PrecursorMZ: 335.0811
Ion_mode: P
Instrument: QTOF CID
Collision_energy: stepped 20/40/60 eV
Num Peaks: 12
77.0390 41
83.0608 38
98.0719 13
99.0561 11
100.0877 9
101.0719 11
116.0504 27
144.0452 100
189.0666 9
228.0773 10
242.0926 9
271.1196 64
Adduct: [M+H]+
Neutral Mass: 334.0736
Precursor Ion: C14H15N4O4S+
Fragments: 228.0773 C12H10N3O2+; 144.0452 C9H6NO+; 116.0504 C8H6N+; 77.0390 C6H5+
Diagnostic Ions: 77.0390 = phenyl
Formula: C14H14N4O4S
Rdbe: 10
Groups: sulfonamide; benzene ring
Smiles: CN(C)S(=O)(=O)Cc1noc(-c2cc(-c3ccccc3)no2)n1
